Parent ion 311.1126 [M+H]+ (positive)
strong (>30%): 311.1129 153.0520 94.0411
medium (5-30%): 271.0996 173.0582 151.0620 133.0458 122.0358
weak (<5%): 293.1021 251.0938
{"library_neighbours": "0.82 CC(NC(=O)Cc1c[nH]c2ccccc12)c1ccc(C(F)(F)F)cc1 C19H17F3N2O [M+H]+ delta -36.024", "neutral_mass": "310.1041", "formula": "C14H13F3N4O", "precursor_ion": "C14H14F3N4O+", "fragments": "293.1021 C14H12F3N4+, 271.0996 C14H12FN4O+, 251.0938 C14H11N4O+, 173.0582 C9H8F3+, 151.0620 C6H7N4O+, 122.0358 C5H4N3O+", "smiles": "c1cnc(N)c(C(=O)NCCc2ccc(C(F)(F)F)cc2)n1", "instrument": "Bruker timsTOF Pro 2", "collision_energy": "20/40/60 eV combined", "ccs": "165.8"}
